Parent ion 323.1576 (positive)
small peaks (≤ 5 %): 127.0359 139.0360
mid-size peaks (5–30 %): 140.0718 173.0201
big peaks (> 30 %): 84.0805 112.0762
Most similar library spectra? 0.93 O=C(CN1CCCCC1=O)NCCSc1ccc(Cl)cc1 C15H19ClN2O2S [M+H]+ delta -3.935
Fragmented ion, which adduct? [M+H]+
Mass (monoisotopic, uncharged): 322.1493
Neutral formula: C17H20F2N2O2
Fragment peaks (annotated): 140.0718 C7H10NO2+, 112.0762 C6H10NO+, 84.0805 C5H10N+
Substructure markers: 84.0805 = tetrahydropyridinium (piperidine type)
Which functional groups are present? amide; lactam; benzene ring; aryl fluoride
Tentative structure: O=C(CN1CCCCC1=O)NCC1(c2ccc(F)cc2F)CC1
Which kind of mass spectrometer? Bruker timsTOF Pro 2
Which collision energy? 40 eV
CCS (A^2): 171.8
